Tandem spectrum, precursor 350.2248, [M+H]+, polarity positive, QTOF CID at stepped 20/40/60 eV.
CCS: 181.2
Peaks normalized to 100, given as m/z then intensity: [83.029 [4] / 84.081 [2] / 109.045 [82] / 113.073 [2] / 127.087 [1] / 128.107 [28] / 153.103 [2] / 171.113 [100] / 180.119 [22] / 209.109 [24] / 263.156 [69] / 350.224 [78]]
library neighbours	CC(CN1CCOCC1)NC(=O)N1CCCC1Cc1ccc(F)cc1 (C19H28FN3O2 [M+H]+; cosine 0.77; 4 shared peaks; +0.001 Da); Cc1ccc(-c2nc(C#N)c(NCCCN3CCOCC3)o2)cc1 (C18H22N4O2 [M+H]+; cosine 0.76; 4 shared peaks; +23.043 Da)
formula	C19H28FN3O2
fragments	263.156 C15H20FN2O+, 209.109 C11H14FN2O+, 171.113 C8H15N2O2+, 128.107 C7H14NO+, 109.045 C7H6F+
diagnostic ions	109.045 = fluorobenzyl
smiles	CC(CN1CCOCC1)NC(=O)N(Cc1ccccc1F)C1CCC1
